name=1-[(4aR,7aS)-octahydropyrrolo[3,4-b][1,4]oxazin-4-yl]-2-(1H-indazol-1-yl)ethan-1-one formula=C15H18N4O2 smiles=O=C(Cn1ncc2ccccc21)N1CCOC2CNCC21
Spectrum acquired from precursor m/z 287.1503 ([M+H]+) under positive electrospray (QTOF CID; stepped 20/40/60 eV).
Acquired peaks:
ProductMz	norm. int.
131.0609	100
287.1505	94
103.0550	16
77.0397	14
104.0499	12
129.1028	11
112.0761	8
CCS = 164.3
